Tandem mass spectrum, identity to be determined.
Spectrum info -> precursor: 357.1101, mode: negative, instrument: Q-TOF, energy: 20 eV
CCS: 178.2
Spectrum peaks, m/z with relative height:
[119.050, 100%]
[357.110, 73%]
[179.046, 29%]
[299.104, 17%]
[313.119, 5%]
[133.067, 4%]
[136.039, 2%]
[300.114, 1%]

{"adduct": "[M-H]-", "neutral_mass": "358.1165", "neutral_losses": "CO2 (carbon dioxide) to 313.119", "formula": "C18H18N2O6", "groups": "carboxylic acid; amide; benzene ring; pyridine", "smiles": "c1cc(C(C)NC(=O)c2ccc3c(n2)OCCO3)ccc1OCC(=O)O"}
